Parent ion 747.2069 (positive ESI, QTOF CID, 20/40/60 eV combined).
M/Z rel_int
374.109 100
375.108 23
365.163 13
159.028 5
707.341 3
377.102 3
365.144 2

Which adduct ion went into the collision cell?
[2M+H]+
What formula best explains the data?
C17H16FN5O2S
State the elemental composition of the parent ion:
C34H33F2N10O4S2+
Q: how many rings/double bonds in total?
12
Translate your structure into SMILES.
O=S(=O)(NC1CCc2nnc(-c3ccc(F)cc3)n2C1)c1cccnc1
